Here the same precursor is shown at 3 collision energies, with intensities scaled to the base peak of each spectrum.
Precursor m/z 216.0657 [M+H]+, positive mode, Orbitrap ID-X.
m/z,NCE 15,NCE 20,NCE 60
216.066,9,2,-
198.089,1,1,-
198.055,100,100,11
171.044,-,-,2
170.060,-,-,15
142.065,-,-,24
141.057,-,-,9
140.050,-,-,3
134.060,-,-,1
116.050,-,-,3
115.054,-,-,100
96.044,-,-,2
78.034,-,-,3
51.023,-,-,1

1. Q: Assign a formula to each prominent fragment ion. 198.055 C12H8NO2+, 170.060 C11H8NO+, 142.065 C10H8N+
2. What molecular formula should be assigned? C12H9NO3
3. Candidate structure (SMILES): O=C(O)c1ncccc1Oc1ccccc1
